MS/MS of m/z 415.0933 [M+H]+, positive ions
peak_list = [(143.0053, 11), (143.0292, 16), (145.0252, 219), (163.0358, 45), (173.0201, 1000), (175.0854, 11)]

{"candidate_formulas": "C18H17F3N2O4S (-0.2 ppm), C16H19F5N2OS2 (+0.3 ppm), C16H28ClO4PS2 (+1.2 ppm), C15H12FN10O2P (-1.5 ppm), C13H26ClF2O6PS (+3.8 ppm); 139 CHNOPSFCl formulas within 5 ppm", "formula": "C18H17F3N2O4S", "rdbe": "10", "groups": "amide, methoxy, aniline nitrogen, sulfonamide, benzene ring, trifluoromethyl", "smiles": "COc1ccc(N2CCCS2(=O)=O)cc1NC(=O)c1cccc(C(F)(F)F)c1", "instrument": "Orbitrap ID-X", "collision_energy": "60% (normalized)"}
